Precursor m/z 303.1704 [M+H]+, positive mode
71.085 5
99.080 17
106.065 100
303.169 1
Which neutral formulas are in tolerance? C17H22N2O3 (+0.3 ppm), C15H24F2N2S (+1.0 ppm), C10H22N8OS (-2.0 ppm); 12 CHNOPSFCl formulas within 5 ppm. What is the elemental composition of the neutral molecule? C17H22N2O3. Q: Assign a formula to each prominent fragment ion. 106.065 C7H8N+; 99.080 C6H11O+; 71.085 C5H11+. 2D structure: C1CC(=O)N(CN(C(=O)CCCCC)c2ccccc2)C1=O. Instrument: Orbitrap ID-X. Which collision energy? 20% (normalized).
